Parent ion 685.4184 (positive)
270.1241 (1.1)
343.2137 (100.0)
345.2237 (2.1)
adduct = [2M+H]+
formula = C19H26N4O2
groups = amide; benzene ring; pyrazole
smiles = Cc1cc(C)n(Cc2ccc(C(=O)NCC(=O)NC(C)(C)C)cc2)n1
name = N-tert-butyl-2-({4-[(3,5-dimethyl-1H-pyrazol-1-yl)methyl]phenyl}formamido)acetamide
instrument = Bruker timsTOF Pro 2
collision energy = 20 eV
ccs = 268.0
